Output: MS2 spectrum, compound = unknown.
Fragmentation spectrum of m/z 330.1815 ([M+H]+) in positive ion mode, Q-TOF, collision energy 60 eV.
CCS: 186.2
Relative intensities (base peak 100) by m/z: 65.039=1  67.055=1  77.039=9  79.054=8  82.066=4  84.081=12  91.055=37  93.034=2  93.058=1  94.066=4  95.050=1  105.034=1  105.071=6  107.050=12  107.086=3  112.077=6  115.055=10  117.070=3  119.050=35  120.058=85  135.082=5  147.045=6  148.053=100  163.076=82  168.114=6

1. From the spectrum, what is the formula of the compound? C18H23N3O3
2. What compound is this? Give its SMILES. Cc1noc(C2CCN(C(=O)c3ccc(C(C)C)cc3O)CC2)n1
